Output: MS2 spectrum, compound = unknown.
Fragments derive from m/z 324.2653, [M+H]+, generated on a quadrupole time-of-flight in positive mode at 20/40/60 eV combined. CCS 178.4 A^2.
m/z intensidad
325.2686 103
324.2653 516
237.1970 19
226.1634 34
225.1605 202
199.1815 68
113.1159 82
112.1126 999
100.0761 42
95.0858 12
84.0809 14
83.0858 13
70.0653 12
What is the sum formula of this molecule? C18H33N3O2
Structural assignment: O=C(NC1CCCCC1)N1CCC(CCN2CCOCC2)CC1
Which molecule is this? N-cyclohexyl-4-[2-(morpholin-4-yl)ethyl]piperidine-1-carboxamide
